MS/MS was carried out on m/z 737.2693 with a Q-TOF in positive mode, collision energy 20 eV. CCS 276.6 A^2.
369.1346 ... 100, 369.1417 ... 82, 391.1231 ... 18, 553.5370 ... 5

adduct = [2M+H]+
neutral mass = 368.1307
formula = C19H20N4O2S
rdbe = 12
